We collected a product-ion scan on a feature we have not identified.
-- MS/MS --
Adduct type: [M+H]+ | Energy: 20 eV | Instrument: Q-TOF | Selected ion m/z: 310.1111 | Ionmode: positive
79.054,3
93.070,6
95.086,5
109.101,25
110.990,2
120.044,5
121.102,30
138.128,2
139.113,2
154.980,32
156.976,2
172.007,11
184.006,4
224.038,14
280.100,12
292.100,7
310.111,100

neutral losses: H2O (water) to 292.100; CH2O (formaldehyde) to 280.100
formula: C15H19NO4S
groups: carboxylic acid, amide, pyrrolidine, thiophene
smiles: O=C(O)c1ccc(C(=O)N2CCCC2C2CCOCC2)s1
